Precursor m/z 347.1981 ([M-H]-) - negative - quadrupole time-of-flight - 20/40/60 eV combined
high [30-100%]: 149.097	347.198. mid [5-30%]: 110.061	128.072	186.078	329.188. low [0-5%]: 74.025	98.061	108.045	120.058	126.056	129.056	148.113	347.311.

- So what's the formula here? C19H28N2O4
- Interpreted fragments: 329.188 C19H25N2O3-, 186.078 C8H12NO4-, 149.097 C10H13O-, 128.072 C6H10NO2-, 110.061 C6H8NO-
- What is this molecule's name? 4-({2-[2-(butan-2-yl)phenoxy]acetamido}methyl)oxane-4-carboxamide
- SMILES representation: C(Oc1ccccc1C(C)CC)C(=O)NCC1(C(N)=O)CCOCC1
